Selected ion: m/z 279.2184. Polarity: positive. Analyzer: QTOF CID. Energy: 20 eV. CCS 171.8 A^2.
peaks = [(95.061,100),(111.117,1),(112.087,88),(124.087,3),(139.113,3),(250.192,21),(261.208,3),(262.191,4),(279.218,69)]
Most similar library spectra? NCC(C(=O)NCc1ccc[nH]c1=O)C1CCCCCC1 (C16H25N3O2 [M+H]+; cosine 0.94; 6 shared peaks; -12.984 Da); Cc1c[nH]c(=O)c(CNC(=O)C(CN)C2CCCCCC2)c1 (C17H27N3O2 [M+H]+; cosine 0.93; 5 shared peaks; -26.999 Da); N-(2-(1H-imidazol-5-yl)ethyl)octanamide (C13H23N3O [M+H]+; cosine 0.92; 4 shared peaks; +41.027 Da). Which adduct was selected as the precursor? [M+H]+. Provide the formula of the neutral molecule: C15H26N4O. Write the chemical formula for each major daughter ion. 262.191 C15H24N3O+, 250.192 C14H24N3O+, 139.113 C9H15O+, 112.087 C5H10N3+, 95.061 C5H7N2+. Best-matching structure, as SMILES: Cn1cnc(CNC(=O)C(CN)C2CCCCCC2)c1.
